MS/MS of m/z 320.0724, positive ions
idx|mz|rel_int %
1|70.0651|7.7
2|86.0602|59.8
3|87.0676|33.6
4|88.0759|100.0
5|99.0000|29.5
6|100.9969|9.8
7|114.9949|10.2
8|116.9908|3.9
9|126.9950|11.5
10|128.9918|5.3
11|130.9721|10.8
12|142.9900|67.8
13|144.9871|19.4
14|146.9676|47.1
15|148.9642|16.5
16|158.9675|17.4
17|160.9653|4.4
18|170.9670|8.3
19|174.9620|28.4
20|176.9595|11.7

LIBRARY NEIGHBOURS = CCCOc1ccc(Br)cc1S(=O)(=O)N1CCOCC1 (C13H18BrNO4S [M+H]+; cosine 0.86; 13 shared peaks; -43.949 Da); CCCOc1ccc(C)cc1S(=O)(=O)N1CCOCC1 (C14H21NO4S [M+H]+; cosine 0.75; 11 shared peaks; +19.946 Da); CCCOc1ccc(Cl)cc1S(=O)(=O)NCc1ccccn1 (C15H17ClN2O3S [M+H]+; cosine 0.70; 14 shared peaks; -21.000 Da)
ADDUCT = [M+H]+
FORMULA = C13H18ClNO4S
FRAGMENTS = 146.9676 C5H4ClOS+; 99.0000 C5H4Cl+; 88.0759 C4H10NO+; 87.0676 C4H9NO+; 86.0602 C4H8NO+
RDBE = 5
SMILES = CCCOc1ccc(Cl)cc1S(=O)(=O)N1CCOCC1
INSTRUMENT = Bruker timsTOF Pro 2
COLLISION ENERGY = 40 eV
CCS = 164.1
